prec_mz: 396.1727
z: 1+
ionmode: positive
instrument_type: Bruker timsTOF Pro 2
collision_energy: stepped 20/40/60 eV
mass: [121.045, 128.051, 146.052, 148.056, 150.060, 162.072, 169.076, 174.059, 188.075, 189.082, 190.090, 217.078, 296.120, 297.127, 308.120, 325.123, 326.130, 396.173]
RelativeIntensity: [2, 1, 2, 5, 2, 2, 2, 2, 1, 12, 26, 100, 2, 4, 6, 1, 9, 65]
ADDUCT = [M+H]+
FORMULA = C22H22FN3O3
SMILES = Cc1cc(C)n(-c2ccc(C(=O)Nc3ccccc3OC3CCOC3)cc2F)n1
